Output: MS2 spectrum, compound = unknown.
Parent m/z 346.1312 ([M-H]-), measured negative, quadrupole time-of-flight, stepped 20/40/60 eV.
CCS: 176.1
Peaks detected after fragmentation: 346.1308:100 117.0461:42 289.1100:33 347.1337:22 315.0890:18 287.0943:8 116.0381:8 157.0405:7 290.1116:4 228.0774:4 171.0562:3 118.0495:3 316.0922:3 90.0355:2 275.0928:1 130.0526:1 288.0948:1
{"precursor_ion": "C19H16N5O2-", "formula": "C19H17N5O2", "rdbe": "14", "groups": "amide, benzene ring, indole, pyrazole", "smiles": "CNC(=O)Cn1ccc2ccc(NC(=O)c3cccc4[nH]ncc34)cc21", "name": "N-{1-[(methylcarbamoyl)methyl]-1H-indol-6-yl}-1H-indazole-4-carboxamide"}
